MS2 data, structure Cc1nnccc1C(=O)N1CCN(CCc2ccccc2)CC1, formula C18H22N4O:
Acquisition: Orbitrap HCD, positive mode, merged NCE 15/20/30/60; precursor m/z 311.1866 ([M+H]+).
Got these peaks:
High	105.0695,311.1866
Mid	65.0383,79.0538,95.0487,103.0538
Low	77.0382,121.0392,190.0973,219.1240,268.1443
